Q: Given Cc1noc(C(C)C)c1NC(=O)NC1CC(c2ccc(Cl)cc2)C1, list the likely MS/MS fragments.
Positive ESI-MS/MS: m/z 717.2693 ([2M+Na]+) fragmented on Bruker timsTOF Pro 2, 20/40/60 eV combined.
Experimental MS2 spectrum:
strong (>30%): 100.0752 [C5H10NO+] 370.1290 [C18H22ClN3NaO2+]
medium (5-30%): 141.1032 [C7H13N2O+]
CCS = 283.0
